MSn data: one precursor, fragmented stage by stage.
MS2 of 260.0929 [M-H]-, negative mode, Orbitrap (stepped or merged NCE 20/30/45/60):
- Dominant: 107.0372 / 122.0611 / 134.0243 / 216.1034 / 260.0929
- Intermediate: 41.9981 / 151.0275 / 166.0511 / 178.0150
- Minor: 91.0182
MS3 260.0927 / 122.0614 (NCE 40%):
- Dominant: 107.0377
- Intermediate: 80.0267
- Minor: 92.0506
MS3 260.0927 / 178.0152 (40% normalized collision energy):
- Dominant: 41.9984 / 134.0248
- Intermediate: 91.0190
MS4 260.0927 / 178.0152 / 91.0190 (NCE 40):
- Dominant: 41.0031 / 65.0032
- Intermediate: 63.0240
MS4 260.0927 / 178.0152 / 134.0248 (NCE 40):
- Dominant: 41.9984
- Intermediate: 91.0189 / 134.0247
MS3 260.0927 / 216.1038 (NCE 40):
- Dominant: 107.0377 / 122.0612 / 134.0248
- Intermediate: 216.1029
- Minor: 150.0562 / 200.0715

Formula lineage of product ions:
C14H14NO4-, minus C7H6O3 gives C7H8NO-
C14H14NO4-, minus C6H10 gives C8H4NO4-, minus C2HNO3 gives C6H3O-
C14H14NO4-, minus C6H10 gives C8H4NO4-, minus CO2 gives C7H4NO2-
C14H14NO4-, minus CO2 gives C13H14NO2-
- Molecular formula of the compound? C14H15NO4
- Molecular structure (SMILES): COc1cc(NC(=O)C2CC=CC2)ccc1C(=O)O
- Chemical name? 4-(cyclopent-3-ene-1-amido)-2-methoxybenzoic acid
